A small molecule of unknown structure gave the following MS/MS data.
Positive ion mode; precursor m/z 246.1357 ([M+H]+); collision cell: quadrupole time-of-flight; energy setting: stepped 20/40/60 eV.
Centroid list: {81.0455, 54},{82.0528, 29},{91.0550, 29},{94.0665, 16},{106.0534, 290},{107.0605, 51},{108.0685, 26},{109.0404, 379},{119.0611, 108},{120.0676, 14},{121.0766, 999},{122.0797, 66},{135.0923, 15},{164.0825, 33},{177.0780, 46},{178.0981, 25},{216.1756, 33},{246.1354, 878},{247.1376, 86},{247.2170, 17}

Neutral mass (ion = [M+H]+): 246.1357 - 1.0073 = 245.1284 Da.
Tolerance 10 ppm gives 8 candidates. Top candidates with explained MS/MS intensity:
C9H16FN5O2 -1.5 ppm, 84%
C12H15N5O +3.1 ppm, 90%
C10H20N3O2P -3.6 ppm, 82%
C6H17F2N5O3 -6.2 ppm, 50%
C7H15F4N5 +8.4 ppm, 14%
Formula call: C12H15N5O | +3.1 ppm | RDBE 8
Reading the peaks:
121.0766 C7H9N2+, loss of C5H7N3O
119.0611 C7H7N2+, loss of C5H9N3O
109.0404 C5H5N2O+, loss of C7H11N3
106.0534 C6H6N2+, loss of C6H10N3O
81.0455 C4H5N2+, loss of C8H11N3O
Which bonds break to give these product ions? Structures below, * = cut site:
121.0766 *CCCC(*)c1ncc[nH]1
119.0611 *CCCC(*)c1ncc[nH]1
109.0404 *C(=O)c1ccnn1C
106.0534 *CCC(*)c1ncc[nH]1
Pretty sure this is Cn1nccc1C(=O)N1CCCC1c1ncc[nH]1 - formula checks out as C12H15N5O.
